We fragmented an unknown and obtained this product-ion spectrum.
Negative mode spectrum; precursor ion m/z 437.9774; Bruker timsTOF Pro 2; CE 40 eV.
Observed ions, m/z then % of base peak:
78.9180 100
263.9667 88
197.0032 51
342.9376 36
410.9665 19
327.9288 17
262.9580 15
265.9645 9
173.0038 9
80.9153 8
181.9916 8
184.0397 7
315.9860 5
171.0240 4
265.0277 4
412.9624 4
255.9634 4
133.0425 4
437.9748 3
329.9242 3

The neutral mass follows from [M-H]- as 437.9774 + 1.0073 = 438.9847 Da.
Elemental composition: C16H14BrN3O5S, +2.1 ppm, RDBE 11.
Going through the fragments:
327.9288 C11H7BrNO4S-, loss of C5H6N2O
265.0277 C11H9N2O4S-, loss of C5H4BrNO
263.9667 C11H7BrNO2-, loss of C5H6N2O3S
197.0032 C7H5N2O3S-, loss of C9H8BrNO2
181.9916 C7H4NO3S-, loss of C9H9BrN2O2
173.0038 C5H5N2O3S-, loss of C11H8BrNO2
133.0425 C4H9N2OS-, loss of C12H4BrNO4
78.9180 Br-, loss of C16H13N3O5S; bromide
Cleaved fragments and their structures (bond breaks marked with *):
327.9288 *S(=O)(=O)c1ccc(NC(=O)c2ccc(Br)o2)cc1
265.0277 *NS(=O)(=O)c1ccc(NC(=O)c2ccc(*)o2)cc1
263.9667 *c1ccc(NC(=O)c2ccc(Br)o2)cc1
197.0032 *NS(=O)(=O)c1ccc(NC(*)=O)cc1
Final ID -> N(c1onc(C)c1C)S(=O)(=O)c1ccc(NC(=O)c2ccc(Br)o2)cc1 | C16H14BrN3O5S
